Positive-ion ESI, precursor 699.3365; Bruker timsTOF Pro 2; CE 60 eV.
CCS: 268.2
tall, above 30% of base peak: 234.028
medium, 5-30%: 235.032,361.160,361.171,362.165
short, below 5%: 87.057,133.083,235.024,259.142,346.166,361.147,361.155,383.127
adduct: [2M+Na]+
formula: C19H22N4O2
fragments: 234.028 C11H5N3NaO2+
rdbe: 11
smiles: CC1CC1CN(C(=O)c1c[nH]n2c1nc(=O)c1ccccc12)C(C)C
